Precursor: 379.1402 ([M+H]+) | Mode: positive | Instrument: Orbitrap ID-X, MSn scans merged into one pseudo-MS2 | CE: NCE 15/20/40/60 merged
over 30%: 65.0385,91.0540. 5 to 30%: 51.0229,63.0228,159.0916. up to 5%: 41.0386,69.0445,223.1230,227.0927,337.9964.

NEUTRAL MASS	378.1328
PRECURSOR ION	C20H19N4O4+
FRAGMENTS	91.0540 C7H7+
DIAGNOSTIC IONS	91.0540 = benzyl/tropylium
FORMULA	C20H18N4O4
RDBE	14
GROUPS	carbamate; benzene ring; pyrazole
SMILES	O=C(N=C(NC(=O)OCc1ccccc1)n1cccn1)OCc1ccccc1
